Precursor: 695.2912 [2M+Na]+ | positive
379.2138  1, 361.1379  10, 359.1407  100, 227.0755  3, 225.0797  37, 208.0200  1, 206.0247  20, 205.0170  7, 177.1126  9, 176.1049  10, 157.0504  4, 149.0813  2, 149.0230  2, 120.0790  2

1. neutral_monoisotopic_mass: 336.1508
2. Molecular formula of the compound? C17H24N2O3S
3. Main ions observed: 206.0247 C8H9NNaO2S+, 176.1049 C9H15NNaO+
4. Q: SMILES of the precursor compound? CC(C(=O)N1CCCCCC1)S(=O)Cc1cccc(C(N)=O)c1
5. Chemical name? 3-{[1-(azepan-1-yl)-1-oxopropane-2-sulfinyl]methyl}benzamide
6. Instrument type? Bruker timsTOF Pro 2
7. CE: 20/40/60 eV combined
8. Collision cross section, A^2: 258.5
